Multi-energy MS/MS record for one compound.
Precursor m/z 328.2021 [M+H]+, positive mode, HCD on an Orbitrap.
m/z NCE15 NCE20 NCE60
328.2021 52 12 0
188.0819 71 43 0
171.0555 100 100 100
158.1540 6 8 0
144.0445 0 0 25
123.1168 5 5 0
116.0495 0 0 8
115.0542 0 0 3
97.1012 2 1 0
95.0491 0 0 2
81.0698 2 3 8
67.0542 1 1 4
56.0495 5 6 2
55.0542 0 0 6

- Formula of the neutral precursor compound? C19H25N3O2
- Inferred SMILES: CC(C)CC1CC(NC(=O)c2cn[nH]c2-c2ccccc2)CCO1
